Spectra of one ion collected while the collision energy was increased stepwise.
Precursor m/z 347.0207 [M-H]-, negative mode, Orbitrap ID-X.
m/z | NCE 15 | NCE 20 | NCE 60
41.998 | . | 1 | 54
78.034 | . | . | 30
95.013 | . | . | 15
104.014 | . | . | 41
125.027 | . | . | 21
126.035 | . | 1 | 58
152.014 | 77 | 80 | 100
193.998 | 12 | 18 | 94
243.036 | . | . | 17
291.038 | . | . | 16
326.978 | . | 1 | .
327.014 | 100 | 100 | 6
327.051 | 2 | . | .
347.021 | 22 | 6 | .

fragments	327.014 C14H7ClF3N2O2-; 291.038 C14H6F3N2O2-; 193.998 C7H4ClF3N-; 78.034 C5H4N-; 41.998 CNO-
formula	C14H9ClF4N2O2
smiles	O=C(Nc1ccc(Cl)c(C(F)(F)F)c1)Nc1ccc(O)cc1F
name	1-(4-chloro-3-(trifluoromethyl)phenyl)-3-(2-fluoro-4-hydroxyphenyl)urea
